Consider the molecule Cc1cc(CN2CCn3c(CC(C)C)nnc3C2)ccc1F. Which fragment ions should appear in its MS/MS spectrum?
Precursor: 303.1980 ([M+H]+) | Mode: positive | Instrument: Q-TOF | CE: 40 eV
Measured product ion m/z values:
# above 30% of base peak
123.0609
# 5-30%
303.1988, 152.1185
# below 5%
138.0904, 179.1296, 103.0547, 165.1138, 77.0388
